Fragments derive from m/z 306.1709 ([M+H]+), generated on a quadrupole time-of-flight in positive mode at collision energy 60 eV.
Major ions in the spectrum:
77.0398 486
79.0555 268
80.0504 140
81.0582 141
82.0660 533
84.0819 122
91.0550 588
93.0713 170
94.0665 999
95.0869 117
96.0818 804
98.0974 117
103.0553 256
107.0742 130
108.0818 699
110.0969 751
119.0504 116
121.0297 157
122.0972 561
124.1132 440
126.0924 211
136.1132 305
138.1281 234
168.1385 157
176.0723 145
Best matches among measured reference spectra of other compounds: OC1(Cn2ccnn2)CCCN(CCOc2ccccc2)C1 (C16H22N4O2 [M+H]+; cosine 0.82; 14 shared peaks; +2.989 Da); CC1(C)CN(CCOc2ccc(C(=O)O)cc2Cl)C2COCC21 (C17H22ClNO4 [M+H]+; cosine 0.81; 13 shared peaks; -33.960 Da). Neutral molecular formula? C17H23NO4. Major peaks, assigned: 110.0969 C7H12N+, 108.0818 C7H10N+, 96.0818 C6H10N+, 94.0665 C6H8N+, 91.0550 C7H7+. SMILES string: O(CCN1CC(C)(C)C2COCC21)c1cccc(C(=O)O)c1. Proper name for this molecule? rac-3-{2-[(3aR,6aS)-3,3-dimethyl-hexahydro-1H-furo[3,4-b]pyrrol-1-yl]ethoxy}benzoic acid.
